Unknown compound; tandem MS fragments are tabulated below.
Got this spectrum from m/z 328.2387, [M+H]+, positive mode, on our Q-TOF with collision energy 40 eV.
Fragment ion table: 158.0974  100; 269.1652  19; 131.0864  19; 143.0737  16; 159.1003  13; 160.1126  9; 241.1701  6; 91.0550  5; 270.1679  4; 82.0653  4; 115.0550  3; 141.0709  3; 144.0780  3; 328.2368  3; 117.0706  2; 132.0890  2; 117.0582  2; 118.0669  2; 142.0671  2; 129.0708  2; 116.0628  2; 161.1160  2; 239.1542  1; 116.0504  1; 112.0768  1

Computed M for [M+H]+: 328.2387 - 1.0073 = 327.2314
Got 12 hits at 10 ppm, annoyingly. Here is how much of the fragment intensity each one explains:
C20H29N3O +1.1 ppm, 88%
C10H27F2N9O +2.3 ppm, 56%
C13H26FN9 +5.8 ppm, 38%
Formula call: C20H29N3O | +1.1 ppm | RDBE 8
Observed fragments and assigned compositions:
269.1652 C17H21N2O+, loss of C3H9N
241.1701 C16H21N2+, loss of C4H9NO
160.1126 C11H14N+, loss of C9H16N2O
158.0974 C11H12N+, loss of C9H18N2O
143.0737 C10H9N+, loss of C10H21N2O
131.0864 C10H11+, loss of C10H19N3O
91.0550 C7H7+, loss of C13H23N3O; benzyl/tropylium
Best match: CC(C)NC(=O)C1CCN(Cc2ccccc2C(C)(C)C#N)CC1 [C20H29N3O]
